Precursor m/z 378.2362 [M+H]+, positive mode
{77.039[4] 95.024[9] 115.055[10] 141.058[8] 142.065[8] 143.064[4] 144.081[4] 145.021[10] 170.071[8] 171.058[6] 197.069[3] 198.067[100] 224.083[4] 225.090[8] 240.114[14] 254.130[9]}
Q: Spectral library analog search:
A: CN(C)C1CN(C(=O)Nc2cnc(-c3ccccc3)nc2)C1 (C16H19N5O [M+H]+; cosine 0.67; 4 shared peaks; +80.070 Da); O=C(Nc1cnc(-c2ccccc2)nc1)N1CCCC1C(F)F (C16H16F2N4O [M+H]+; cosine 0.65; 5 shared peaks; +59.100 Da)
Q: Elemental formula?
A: C21H29F2N3O
Q: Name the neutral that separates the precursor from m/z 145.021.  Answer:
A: C16H27N
Q: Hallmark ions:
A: 77.039 = phenyl
Q: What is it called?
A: N-[2,6-bis(propan-2-yl)phenyl]-4-(difluoromethyl)-1-(2-methylpropyl)-1H-pyrazole-3-carboxamide
Q: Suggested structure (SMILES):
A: CC(C)Cn1cc(C(F)F)c(C(=O)Nc2c(C(C)C)cccc2C(C)C)n1
Q: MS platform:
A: Bruker timsTOF Pro 2
Q: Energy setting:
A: 60 eV
Q: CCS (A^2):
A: 191.7
